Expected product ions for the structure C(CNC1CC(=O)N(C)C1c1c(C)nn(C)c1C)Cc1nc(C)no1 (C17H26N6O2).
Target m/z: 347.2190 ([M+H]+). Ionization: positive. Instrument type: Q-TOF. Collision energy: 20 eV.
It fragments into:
ABUNDANT (>30%)	316.177 [C16H22N5O2+]
LESS ABUNDANT (5-30%)	237.136 [C11H17N4O2+] 347.220 [C17H27N6O2+] 206.130 [C11H16N3O+]
LOW ABUNDANCE (<5%)	111.092 [C6H11N2+] 123.093 [C7H11N2+] 274.167 [C14H20N5O+]
Ion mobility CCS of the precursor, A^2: 183.1
